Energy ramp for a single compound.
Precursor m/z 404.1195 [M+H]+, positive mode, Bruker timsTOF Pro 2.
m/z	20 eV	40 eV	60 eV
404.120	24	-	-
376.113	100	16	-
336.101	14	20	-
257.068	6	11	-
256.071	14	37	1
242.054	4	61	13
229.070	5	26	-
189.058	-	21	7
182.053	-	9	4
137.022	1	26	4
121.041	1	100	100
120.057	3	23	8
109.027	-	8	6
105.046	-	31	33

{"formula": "C16H12F3N9O", "smiles": "FC(F)(F)C1(c2nc(-c3ccncc3)no2)CCN(c2nccn3nnnc23)C1"}
